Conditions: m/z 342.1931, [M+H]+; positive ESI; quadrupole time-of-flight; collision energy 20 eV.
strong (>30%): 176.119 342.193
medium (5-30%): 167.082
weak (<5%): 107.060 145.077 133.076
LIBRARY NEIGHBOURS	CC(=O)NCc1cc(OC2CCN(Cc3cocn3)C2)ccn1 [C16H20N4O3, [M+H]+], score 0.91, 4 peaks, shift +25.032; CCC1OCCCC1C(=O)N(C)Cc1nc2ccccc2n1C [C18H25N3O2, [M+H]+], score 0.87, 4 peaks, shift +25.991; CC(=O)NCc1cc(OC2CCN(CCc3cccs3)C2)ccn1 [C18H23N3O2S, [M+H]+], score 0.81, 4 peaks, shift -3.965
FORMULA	C18H23N5O2
PRECURSOR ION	C18H24N5O2+
FRAGMENTS	176.119 C10H14N3+, 167.082 C8H11N2O2+
SMILES	CC(=O)NCc1cc(OC2CCN(Cc3ccnc(N)c3)C2)ccn1
NAME	N-{[4-({1-[(2-aminopyridin-4-yl)methyl]pyrrolidin-3-yl}oxy)pyridin-2-yl]methyl}acetamide
